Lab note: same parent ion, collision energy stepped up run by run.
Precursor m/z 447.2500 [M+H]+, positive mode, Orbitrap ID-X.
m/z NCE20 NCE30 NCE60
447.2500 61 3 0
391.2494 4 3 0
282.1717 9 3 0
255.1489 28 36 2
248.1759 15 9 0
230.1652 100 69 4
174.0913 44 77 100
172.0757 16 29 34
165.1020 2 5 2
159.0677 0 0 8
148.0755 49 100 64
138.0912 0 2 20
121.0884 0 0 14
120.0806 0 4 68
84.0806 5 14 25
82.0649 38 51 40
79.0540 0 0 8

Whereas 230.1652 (C14H20N3+) is the most intense fragment under gentle conditions, 174.0913 (C11H12NO+) prevails under harsh ones.
Q: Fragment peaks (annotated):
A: 248.1759 C14H22N3O+, 230.1652 C14H20N3+, 174.0913 C11H12NO+, 172.0757 C11H10NO+, 148.0755 C9H10NO+, 121.0884 C8H11N+, 120.0806 C8H10N+, 84.0806 C5H10N+
Q: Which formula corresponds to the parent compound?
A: C25H30N6O2
Q: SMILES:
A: Cc1ccc(-n2cc(C(=O)N3CCC(NC(=O)c4cccc(N(C)C)c4)CC3)nn2)cc1C
